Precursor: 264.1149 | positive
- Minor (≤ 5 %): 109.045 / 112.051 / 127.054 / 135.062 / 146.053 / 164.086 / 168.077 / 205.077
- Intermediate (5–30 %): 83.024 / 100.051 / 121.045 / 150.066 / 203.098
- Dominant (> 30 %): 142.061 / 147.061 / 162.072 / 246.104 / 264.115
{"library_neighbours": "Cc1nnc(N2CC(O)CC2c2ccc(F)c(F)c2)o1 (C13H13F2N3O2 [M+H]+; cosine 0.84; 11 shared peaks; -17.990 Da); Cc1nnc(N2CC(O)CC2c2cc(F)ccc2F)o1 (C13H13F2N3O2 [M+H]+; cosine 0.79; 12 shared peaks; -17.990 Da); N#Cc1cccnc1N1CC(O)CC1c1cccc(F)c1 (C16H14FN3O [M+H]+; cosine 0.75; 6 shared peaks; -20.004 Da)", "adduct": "[M+H]+", "candidate_formulas": "C13H14FN3O2 (+2.4 ppm), C10H18ClF4N (+4.7 ppm), C8H15ClFN7 (+5.6 ppm), C13H17N3OS (-6.1 ppm), C7H16F3N3O4 (-6.3 ppm); 15 CHNOPSFCl formulas within 10 ppm", "formula": "C13H14FN3O2", "fragments": "246.104 C13H13FN3O+; 162.072 C10H9FN+; 142.061 C5H8N3O2+", "rdbe": "8", "groups": "alcohol, benzene ring, pyrrolidine, aryl fluoride", "smiles": "Cc1nnc(N2CC(O)CC2c2ccc(F)cc2)o1", "instrument": "Bruker timsTOF Pro 2", "collision_energy": "20 eV", "ccs": "156.0"}
